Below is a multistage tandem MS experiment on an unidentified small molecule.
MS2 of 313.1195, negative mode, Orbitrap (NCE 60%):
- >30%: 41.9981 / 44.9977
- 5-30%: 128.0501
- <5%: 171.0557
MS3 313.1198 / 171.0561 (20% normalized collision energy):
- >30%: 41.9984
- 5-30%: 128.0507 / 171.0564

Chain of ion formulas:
C17H17N2O4-, minus C7H10O3 gives C10H7N2O-
Adduct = [M+HCOO]-
Formula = C16H16N2O2
Smiles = O=C(NC1C=CC(CO)C1)c1cccc2cnccc12
